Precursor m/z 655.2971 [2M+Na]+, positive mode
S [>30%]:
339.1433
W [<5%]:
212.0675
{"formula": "C16H20N4O3", "instrument": "Bruker timsTOF Pro 2", "collision_energy": "40 eV", "ccs": "273.7"}
